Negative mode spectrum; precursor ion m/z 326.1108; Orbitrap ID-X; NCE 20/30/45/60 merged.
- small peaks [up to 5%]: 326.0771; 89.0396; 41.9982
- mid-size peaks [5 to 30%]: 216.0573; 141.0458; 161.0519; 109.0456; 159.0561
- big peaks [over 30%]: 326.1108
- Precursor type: [M-H]-
- Neutral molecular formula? C18H15F2N3O
- Structural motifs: amide; benzene ring; imidazole; aryl fluoride
- Structure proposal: Cc1ccc(F)cc1C(=O)NCc1ccc(-n2ccnc2)c(F)c1
